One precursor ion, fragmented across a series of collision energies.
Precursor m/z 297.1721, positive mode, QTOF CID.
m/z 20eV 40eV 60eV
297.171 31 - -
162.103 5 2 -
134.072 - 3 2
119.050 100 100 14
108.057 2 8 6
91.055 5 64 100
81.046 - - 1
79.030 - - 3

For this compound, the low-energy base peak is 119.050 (C8H7O+) and the high-energy base peak is 91.055 (C7H7+).
Question: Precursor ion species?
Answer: [M+H]+
Question: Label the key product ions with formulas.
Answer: 119.050 C8H7O+, 91.055 C7H7+
Question: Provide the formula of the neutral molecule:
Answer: C17H20N4O
Question: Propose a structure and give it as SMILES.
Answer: c1nccnc1N1CCC(NC(=O)c2ccccc2C)CC1
